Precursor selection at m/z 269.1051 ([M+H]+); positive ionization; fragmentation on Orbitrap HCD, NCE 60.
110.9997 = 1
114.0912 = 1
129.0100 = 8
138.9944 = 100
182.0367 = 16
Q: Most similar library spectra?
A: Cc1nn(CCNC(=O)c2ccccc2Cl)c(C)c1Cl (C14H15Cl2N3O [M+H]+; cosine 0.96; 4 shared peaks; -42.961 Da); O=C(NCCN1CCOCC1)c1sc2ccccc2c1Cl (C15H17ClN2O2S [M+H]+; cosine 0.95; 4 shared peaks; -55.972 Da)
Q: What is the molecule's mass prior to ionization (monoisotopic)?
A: 268.0979
Q: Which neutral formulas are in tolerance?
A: C13H17ClN2O2 (-0.1 ppm), C12H17N2O3P (+0.5 ppm), C6H17ClN8S (-2.7 ppm), C9H15F3N4S (+3.3 ppm); 11 CHNOPSFCl formulas within 5 ppm
Q: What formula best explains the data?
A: C13H17ClN2O2
Q: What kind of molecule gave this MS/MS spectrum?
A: Benzoic acids and derivatives
Q: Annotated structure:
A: N(CCN1CCOCC1)C(=O)c1ccc(Cl)cc1
Q: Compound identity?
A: moclobemide
